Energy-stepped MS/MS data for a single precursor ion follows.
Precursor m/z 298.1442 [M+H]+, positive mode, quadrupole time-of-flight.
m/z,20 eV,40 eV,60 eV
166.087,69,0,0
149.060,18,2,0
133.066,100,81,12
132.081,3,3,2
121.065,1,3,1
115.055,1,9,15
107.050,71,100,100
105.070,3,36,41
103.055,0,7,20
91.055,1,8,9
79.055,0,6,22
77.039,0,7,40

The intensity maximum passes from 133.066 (C9H9O+) at low energy to 107.050 (C7H7O+) at high energy.
fragments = 166.087 C9H12NO2+, 149.060 C9H9O2+, 133.066 C9H9O+, 115.055 C9H7+, 107.050 C7H7O+, 105.070 C8H9+, 103.055 C8H7+, 79.055 C6H7+
formula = C18H19NO3
smiles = O=C(CCc1ccc(O)cc1)NC1c2ccccc2CC1O
